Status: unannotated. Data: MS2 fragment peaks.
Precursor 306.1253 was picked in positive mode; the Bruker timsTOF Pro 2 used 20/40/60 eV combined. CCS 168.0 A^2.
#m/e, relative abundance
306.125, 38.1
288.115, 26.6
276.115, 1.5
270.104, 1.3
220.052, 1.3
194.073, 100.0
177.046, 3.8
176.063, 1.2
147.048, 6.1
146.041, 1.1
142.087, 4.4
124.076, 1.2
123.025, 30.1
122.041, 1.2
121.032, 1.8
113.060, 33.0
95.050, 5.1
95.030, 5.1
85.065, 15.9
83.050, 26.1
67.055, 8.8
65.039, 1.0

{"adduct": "[M+H]+", "neutral_mass": "305.1176", "precursor_ion": "C15H17FN3O3+", "fragments": "288.115 C15H15FN3O2+; 194.073 C9H9FN3O+; 113.060 C6H9O2+", "neutral_losses": "H2O (water) to 288.115", "formula": "C15H16FN3O3", "rdbe": "9", "groups": "amide; benzene ring; aryl fluoride", "smiles": "n1oc(-c2ccccc2F)nc1CNC(=O)C1COC(C)C1"}
